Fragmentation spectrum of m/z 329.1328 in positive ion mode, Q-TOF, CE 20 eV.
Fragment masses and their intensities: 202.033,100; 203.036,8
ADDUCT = [M+H]+
FORMULA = C18H20N2O2S
FRAGMENTS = 202.033 C11H8NOS+
SMILES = c1sc(C)nc1-c1ccc(C(=O)NC2CC2C2CCCO2)cc1
